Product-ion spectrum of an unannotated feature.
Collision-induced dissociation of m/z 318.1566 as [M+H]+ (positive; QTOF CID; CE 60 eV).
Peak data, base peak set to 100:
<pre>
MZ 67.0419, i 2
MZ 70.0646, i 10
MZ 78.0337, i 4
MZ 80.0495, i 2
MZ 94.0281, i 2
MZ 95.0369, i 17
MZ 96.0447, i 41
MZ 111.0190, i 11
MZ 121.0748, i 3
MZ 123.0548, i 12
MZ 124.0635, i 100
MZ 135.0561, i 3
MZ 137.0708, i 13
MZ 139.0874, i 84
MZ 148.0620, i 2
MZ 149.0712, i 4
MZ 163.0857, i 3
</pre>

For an [M+H]+ ion, the uncharged species has mass 318.1566 - 1.0073 = 317.1493 Da.
Note: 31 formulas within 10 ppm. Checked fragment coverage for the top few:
C15H19N5O3 +1.7 ppm, 100%
C13H24N3O4P -3.5 ppm, 100%
C9H20N9O2P +4.9 ppm, 100%
Parsimony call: C15H19N5O3 (+1.7 ppm, RDBE 9) beats C13H24N3O4P, which covers the fragments equally but needs more heteroatom kinds.
Breaking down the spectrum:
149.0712 C8H9N2O+, loss of C7H11N3O2
139.0874 C7H11N2O+, loss of C8H9N3O2
137.0708 C7H9N2O+, loss of C8H11N3O2
135.0561 C7H7N2O+, loss of C8H13N3O2
123.0548 C6H7N2O+, loss of C9H13N3O2
111.0190 C4H3N2O2+, loss of C11H17N3O
96.0447 C5H6NO+, loss of C10H14N4O2
78.0337 C5H4N+, loss of C10H16N4O3
70.0646 C4H8N+, loss of C11H12N4O3; pyrrolinium (proline/pyrrolidine immonium)
Annotated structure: 3-{[2-(dimethylamino)pyridin-3-yl]oxy}-N-(1,2-oxazol-3-yl)pyrrolidine-1-carboxamide (C15H19N5O3), CN(C)c1ncccc1OC1CCN(C(=O)Nc2ccon2)C1
